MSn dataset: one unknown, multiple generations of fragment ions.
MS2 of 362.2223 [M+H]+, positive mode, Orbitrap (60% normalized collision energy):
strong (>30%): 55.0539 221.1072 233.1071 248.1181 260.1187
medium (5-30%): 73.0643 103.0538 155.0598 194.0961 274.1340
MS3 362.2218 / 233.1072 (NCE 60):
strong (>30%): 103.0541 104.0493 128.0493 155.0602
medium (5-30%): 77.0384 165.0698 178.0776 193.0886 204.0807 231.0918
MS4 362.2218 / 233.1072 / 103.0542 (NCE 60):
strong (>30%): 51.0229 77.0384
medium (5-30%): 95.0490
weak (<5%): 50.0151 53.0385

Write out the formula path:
C23H28N3O+, minus C7H15NO gives C16H13N2+
Q: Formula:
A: C23H27N3O
Q: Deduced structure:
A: CC(C)N(CCCCO)c1cnc(-c2ccccc2)c(-c2ccccc2)n1
